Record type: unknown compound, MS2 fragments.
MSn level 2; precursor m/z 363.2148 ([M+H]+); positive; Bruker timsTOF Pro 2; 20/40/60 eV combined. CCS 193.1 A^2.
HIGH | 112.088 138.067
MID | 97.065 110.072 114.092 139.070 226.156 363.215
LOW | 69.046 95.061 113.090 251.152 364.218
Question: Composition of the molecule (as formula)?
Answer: C17H26N6O3
Question: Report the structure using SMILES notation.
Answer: c1(C)cc(NC(=O)NC(c2nc(C(C)C)no2)C2CCOCC2)nn1C
